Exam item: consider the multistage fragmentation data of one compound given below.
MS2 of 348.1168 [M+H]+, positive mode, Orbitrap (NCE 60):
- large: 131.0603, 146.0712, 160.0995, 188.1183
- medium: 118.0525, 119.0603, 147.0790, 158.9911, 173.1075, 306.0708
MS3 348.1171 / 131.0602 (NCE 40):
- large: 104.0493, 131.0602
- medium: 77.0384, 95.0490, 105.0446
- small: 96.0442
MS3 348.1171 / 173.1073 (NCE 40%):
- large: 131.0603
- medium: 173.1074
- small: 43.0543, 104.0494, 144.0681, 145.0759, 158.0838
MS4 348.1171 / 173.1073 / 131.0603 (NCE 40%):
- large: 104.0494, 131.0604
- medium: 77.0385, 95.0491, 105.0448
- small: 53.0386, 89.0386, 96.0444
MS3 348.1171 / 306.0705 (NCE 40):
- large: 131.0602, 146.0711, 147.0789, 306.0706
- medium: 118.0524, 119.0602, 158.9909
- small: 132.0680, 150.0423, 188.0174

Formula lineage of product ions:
C17H19FN3O2S+, minus C9H12FNO2S gives C8H7N2+
C17H19FN3O2S+, minus C6H6FNO2S gives C11H13N2+, minus C3H6 gives C8H7N2+
C17H19FN3O2S+, minus C3H6 gives C14H13FN3O2S+
Proposed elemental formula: C17H18FN3O2S. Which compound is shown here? 4-FLUORO-N-[(1-PROPYL-1H-1,3-BENZODIAZOL-5-YL)METHYL]BENZENE-1-SULFONAMIDE. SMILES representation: CCCn1cnc2cc(CNS(=O)(=O)c3ccc(F)cc3)ccc21.
